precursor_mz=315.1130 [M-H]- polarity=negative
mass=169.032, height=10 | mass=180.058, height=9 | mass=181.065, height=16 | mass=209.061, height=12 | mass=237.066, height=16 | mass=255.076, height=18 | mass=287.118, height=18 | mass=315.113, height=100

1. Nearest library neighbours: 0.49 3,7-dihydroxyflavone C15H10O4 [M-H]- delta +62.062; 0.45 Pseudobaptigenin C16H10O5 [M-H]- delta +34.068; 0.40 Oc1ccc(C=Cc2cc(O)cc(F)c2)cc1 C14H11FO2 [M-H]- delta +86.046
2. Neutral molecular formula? C20H16N2O2
3. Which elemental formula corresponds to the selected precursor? C20H15N2O2-
4. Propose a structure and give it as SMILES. O=C(NCc1cccnc1)c1ccccc1C(=O)c1ccccc1
5. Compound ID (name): 2-benzoyl-N-(3-pyridinylmethyl)benzamide
6. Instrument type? Orbitrap ID-X
7. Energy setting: stepped or merged NCE 20/30/60
